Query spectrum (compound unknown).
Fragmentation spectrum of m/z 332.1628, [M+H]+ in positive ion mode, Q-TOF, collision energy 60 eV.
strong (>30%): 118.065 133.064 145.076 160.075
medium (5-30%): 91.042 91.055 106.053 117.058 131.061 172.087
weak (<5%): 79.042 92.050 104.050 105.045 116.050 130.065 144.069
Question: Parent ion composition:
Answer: C18H18N7+
Question: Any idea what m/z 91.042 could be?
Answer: C6H5N+
Question: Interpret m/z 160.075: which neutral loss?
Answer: C10H10N3
Question: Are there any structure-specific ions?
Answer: 91.055 = benzyl/tropylium
Question: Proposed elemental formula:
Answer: C18H17N7
Question: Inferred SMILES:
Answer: Cc1cc(CNc2cccc(-n3cnnc3)c2)ccc1-n1cncn1
